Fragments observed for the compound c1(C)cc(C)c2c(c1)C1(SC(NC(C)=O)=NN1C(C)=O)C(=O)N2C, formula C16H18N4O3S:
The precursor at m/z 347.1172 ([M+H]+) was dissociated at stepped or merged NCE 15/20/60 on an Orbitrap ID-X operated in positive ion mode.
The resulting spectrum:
tall: 305.1066 [C14H17N4O2S+] 263.0960 [C12H15N4OS+] 246.0695 [C12H12N3OS+] 188.0943 [C11H12N2O+] 187.0865 [C11H11N2O+] 159.0916 [C10H11N2+]
medium: 204.1131 160.0994 [C10H12N2+]
